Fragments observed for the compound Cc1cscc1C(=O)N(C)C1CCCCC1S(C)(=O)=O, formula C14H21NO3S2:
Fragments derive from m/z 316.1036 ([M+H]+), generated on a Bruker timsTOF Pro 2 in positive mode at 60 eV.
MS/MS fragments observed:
strong (>30%): 97.0109 125.0060
medium (5-30%): 127.0027
weak (<5%): 68.9794 99.0066
